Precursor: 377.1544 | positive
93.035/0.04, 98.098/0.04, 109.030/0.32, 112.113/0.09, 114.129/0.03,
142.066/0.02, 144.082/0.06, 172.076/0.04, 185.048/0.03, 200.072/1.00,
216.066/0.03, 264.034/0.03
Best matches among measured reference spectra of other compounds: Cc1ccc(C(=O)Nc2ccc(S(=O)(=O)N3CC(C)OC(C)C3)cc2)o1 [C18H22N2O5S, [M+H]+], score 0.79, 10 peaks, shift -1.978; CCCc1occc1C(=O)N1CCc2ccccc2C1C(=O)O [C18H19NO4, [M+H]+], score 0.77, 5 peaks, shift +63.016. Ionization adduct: [M+H]+. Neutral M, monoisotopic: 376.1457. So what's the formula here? C19H24N2O4S. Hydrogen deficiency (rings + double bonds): 9. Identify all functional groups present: amide; sulfonamide; benzene ring; piperidine; furan. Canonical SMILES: c1(S(=O)(=O)N2CC(C)CC(C)C2)ccc(NC(=O)c2occc2C)cc1. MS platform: Bruker timsTOF Pro 2. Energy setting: 40 eV. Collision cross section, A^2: 194.8.
